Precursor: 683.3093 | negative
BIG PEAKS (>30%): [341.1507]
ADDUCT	[2M-H]-
NEUTRAL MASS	342.1580
FORMULA	C19H22N2O4
PRECURSOR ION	C38H43N4O8-
FRAGMENTS	341.1507 C19H21N2O4-
INSTRUMENT	Bruker timsTOF Pro 2
COLLISION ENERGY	20 eV
CCS	254.0
